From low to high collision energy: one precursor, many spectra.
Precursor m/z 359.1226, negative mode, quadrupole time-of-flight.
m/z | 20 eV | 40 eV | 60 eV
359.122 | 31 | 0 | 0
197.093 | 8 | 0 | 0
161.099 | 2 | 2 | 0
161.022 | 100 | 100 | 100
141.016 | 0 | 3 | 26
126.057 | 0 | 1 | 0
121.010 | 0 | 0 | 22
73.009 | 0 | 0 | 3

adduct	[M-H]-
fragments	161.022 C7H4F3O-, 141.016 C7H3F2O-, 121.010 C7H2FO-
formula	C16H19F3N2O4
name	(2R)-1-[({2-[4-(trifluoromethyl)phenoxy]ethyl}carbamoyl)methyl]pyrrolidine-2-carboxylic acid
smiles	O=C(CN1CCCC1C(=O)O)NCCOc1ccc(C(F)(F)F)cc1
